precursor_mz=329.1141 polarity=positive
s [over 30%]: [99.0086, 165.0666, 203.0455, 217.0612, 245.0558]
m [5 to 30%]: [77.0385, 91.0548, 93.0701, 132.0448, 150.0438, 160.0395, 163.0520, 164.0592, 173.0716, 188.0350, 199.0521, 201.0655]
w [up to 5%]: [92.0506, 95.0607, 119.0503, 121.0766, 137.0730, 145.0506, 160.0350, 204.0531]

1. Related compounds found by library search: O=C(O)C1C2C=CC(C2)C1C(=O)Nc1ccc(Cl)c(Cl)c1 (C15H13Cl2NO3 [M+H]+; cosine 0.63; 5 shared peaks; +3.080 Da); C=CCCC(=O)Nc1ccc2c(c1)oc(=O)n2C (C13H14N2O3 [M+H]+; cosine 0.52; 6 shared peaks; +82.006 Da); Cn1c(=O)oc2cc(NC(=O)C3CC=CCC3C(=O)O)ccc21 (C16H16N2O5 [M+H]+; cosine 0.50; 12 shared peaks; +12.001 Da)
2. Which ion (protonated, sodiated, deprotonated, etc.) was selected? [M+H]+
3. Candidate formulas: C17H16N2O5 (+2.7 ppm), C13H20F3O4P (+5.2 ppm), C9H19Cl2FN8 (-7.8 ppm); 67 CHNOPSFCl formulas within 10 ppm
4. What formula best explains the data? C17H16N2O5
5. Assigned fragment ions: 245.0558 C12H9N2O4+, 203.0455 C10H7N2O3+, 165.0666 C8H9N2O2+
6. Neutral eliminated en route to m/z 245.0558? C5H8O
7. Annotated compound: 3-[(3-methyl-2-oxo-2,3-dihydro-1,3-benzoxazol-6-yl)carbamoyl]bicyclo[2.2.1]hept-5-ene-2-carboxylic acid
8. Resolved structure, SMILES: Cn1c(=O)oc2cc(NC(=O)C3C4C=CC(C4)C3C(=O)O)ccc21
9. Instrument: Bruker timsTOF Pro 2
10. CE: 40 eV
11. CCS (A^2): 178.8
